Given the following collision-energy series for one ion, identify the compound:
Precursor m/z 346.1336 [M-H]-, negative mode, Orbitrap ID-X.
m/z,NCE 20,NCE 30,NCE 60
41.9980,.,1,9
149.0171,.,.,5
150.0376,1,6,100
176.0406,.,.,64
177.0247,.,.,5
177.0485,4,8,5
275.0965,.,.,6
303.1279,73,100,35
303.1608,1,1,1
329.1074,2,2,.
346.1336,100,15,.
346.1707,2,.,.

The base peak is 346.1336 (C16H20N5O2S-) when the collision energy is low and 150.0376 (C8H8NS-) when it is high.
fragments: 303.1279 C15H19N4OS-; 176.0406 C9H8N2S-; 150.0376 C8H8NS-
formula: C16H21N5O2S
smiles: O=C(CN1CCC(NC(N)=O)C1)Nc1sc2c(c1C#N)CCCC2
name: 2-[3-(carbamoylamino)pyrrolidin-1-yl]-N-(3-cyano-4,5,6,7-tetrahydro-1-benzothiophen-2-yl)acetamide
